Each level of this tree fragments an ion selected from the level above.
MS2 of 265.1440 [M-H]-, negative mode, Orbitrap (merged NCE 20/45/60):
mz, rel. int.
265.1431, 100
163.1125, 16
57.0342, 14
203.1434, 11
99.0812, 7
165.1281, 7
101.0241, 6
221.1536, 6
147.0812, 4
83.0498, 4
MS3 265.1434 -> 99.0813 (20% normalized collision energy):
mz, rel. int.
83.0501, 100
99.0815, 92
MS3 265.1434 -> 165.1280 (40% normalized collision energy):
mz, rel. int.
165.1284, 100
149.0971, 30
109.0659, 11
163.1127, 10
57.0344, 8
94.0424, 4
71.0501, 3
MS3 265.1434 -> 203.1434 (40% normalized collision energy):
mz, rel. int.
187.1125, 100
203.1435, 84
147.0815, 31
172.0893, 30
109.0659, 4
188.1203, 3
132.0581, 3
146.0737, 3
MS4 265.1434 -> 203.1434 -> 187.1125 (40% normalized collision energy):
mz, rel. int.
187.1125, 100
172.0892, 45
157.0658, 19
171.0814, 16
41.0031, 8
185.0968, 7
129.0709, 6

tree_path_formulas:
C15H21O4- -(C9H10O3)-> C6H11O-
C15H21O4- -(C4H4O3)-> C11H17O-
C15H21O4- -(CH2O3)-> C14H19O- -(CH4)-> C13H15O-
- Provide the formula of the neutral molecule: C15H22O4
- 2D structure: CC1C(=O)CC2C3C(O)CC(C(=O)O)C12CC3(C)C
